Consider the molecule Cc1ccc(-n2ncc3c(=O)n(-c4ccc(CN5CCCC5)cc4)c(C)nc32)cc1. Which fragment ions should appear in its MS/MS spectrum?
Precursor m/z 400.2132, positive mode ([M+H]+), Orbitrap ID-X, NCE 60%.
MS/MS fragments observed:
223.0980 (100) / 196.0870 (19) / 329.1398 (8) /
214.0977 (7) / 155.0604 (3) / 70.0650 (3) /
224.0822 (3) / 169.0762 (2)
